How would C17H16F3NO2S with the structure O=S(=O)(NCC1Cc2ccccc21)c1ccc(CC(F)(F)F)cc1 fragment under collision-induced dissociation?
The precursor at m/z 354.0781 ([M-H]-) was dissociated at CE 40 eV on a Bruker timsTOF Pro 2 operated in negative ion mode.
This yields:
s (> 30 %) at m/z 159.043 [C8H6F3-],223.004 [C8H6F3O2S-],238.015 [C8H7F3NO2S-].
m (5–30 %) at m/z 68.996 [CF3-],174.054,175.038.
w (≤ 5 %) at m/z 130.066 [C9H8N-],139.036 [C8H5F2-],263.107,354.078 [C17H15F3NO2S-].
CCS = 182.8
